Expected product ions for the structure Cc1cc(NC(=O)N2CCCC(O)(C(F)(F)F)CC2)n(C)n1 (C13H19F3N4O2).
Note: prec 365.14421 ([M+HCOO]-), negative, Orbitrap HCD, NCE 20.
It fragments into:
112.07638 15 C6H10NO-
182.07922 18
249.13524 9 C12H17N4O2-
319.13879 100 C13H18F3N4O2-
